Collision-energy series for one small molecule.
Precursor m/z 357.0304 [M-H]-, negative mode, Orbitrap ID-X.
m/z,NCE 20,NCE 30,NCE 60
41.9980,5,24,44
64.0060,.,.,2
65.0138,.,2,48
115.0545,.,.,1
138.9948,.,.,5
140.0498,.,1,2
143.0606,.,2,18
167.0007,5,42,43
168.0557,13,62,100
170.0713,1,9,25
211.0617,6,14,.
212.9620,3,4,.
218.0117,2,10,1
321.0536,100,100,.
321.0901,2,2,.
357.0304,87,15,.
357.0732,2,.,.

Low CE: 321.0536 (C17H10ClN4O-) most intense. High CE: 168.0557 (C10H6N3-) most intense.
FORMULA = C17H12Cl2N4O
SMILES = O=C(NN=Cc1cn[nH]c1-c1ccccc1)c1ccc(Cl)cc1Cl
